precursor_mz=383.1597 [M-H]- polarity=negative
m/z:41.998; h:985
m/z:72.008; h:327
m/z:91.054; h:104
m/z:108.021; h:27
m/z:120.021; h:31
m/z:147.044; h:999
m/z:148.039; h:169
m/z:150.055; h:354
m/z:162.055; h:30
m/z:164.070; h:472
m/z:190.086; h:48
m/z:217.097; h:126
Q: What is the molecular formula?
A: C21H24N2O5
Q: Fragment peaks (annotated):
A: 217.097 C12H13N2O2-, 164.070 C9H10NO2-, 150.055 C8H8NO2-, 148.039 C8H6NO2-, 147.044 C9H7O2-, 91.054 C7H7-, 72.008 C2H2NO2-, 41.998 CNO-
Q: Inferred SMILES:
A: COc1ccc(C(=O)NCCCC(=O)NC(Cc2ccccc2)C(=O)O)cc1
Q: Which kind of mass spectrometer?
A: Orbitrap ID-X
Q: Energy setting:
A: NCE 60
